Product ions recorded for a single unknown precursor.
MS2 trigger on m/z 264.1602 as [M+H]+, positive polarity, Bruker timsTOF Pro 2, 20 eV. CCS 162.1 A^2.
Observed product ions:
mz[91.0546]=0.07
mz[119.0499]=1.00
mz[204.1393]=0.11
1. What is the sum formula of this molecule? C15H21NO3
2. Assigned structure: COC(=O)C(CC(C)C)NC(=O)c1cccc(C)c1
